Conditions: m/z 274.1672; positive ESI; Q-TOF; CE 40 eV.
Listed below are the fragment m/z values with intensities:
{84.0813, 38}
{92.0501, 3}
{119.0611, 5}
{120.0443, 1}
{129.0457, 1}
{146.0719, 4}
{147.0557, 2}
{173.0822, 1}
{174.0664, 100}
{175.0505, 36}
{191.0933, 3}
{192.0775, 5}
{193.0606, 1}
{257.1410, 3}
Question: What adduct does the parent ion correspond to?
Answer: [M+H]+
Question: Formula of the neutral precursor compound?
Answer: C14H19N5O
Question: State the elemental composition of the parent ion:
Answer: C14H20N5O+
Question: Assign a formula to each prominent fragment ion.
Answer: 174.0664 C9H8N3O+, 119.0611 C7H7N2+, 84.0813 C5H10N+
Question: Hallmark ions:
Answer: 84.0813 = tetrahydropyridinium (piperidine type)
Question: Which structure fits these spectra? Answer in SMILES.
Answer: NCc1ccc2nc(C(=O)NC3CCCNC3)cn2c1
